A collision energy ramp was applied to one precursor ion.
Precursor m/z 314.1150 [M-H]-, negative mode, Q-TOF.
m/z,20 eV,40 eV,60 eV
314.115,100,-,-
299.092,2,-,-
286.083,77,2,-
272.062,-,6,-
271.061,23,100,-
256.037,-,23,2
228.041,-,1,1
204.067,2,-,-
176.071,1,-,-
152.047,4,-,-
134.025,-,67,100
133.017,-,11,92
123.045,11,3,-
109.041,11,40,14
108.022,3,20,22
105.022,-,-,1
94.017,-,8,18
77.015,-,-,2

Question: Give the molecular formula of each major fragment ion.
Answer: 286.083 C14H12N3O4-, 271.061 C13H9N3O4-, 123.045 C7H7O2-, 109.041 C5H5N2O-, 108.022 C4H2N3O-, 94.017 C4H2N2O-
Question: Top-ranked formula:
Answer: C16H17N3O4
Question: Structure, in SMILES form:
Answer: n1cc(C(=O)NC2CCOc3ccc(OC)cc32)cnc1OC
